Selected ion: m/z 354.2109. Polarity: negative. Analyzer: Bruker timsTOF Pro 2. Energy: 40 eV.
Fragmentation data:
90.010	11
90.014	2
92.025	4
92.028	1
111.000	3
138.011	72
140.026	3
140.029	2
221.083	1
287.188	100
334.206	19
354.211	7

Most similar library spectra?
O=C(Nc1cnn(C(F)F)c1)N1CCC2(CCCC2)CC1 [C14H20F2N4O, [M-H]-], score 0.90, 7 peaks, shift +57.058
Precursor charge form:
[M-H]-
Molecular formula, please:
C17H27F2N5O
Determine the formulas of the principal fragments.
334.206 C17H25FN5O-, 287.188 C16H23N4O-, 138.011 C5HFN3O-, 92.025 C4H2N3-, 90.010 C4N3-
Neutral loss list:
FH (hydrogen fluoride) to 334.206
Proposed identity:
N-[1-(difluoromethyl)-1H-pyrazol-4-yl]-3-[(4-methylpiperidin-1-yl)methyl]piperidine-1-carboxamide
Structure, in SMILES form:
CC1CCN(CC2CCCN(C(=O)Nc3cnn(C(F)F)c3)C2)CC1
